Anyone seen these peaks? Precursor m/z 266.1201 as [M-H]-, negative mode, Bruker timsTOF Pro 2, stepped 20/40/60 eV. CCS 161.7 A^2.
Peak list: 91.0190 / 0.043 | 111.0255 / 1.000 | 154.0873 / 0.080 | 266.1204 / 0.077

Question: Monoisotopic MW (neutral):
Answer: 267.1271
Question: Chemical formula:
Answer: C14H18FNO3
Question: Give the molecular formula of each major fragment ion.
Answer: 154.0873 C8H12NO2-; 111.0255 C6H4FO-; 91.0190 C6H3O-
Question: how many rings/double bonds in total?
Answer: 6
Question: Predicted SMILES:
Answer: O=C(O)C1CCCN(CCOc2ccccc2F)C1
